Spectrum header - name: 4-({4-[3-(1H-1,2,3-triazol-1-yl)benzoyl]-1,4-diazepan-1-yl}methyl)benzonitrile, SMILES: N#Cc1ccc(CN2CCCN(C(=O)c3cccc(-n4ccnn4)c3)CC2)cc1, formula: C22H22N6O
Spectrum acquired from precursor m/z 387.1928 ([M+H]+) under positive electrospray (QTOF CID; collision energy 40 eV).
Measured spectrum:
* mz[75.0236]=0.06
* mz[89.0392]=0.08
* mz[116.0500]=0.62
* mz[144.0448]=1.00
* mz[201.1029]=0.02
Ion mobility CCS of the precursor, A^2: 194.1
